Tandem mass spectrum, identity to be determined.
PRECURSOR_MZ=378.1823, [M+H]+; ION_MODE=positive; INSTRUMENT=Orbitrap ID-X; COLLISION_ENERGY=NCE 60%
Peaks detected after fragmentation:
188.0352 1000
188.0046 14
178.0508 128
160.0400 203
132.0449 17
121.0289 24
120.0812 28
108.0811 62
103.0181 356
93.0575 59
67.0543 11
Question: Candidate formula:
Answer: C22H23N3O3
Question: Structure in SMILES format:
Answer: CN1C(=O)c2ccc(C(=O)N3CCC(N(C)c4ccccc4)CC3)cc2C1=O
